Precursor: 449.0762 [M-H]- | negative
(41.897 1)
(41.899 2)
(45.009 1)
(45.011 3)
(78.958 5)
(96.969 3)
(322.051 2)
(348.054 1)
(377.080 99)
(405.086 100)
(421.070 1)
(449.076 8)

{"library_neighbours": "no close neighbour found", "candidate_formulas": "C15H24ClN6O2PS2 (+1.4 ppm), C14H20ClN6O7P (+3.4 ppm), C17H16FN6O6P (-4.0 ppm), C15H19FN4O9S (-4.9 ppm); 191 CHNOPSFCl formulas within 5 ppm", "formula": "C17H16FN6O6P", "precursor_ion": "C17H15FN6O6P-", "fragments": "405.086 C16H15FN6O4P-", "rdbe": "13", "class": "Organoheterocyclic compounds > Pyridines and derivatives > Phenylpyridines", "name": "Tedizolid phosphate", "smiles": "O(CC1CN(c2ccc(-c3ccc(-c4nnn(C)n4)nc3)c(F)c2)C(=O)O1)P(=O)(O)O", "instrument": "Orbitrap ID-X", "collision_energy": "NCE 15%"}
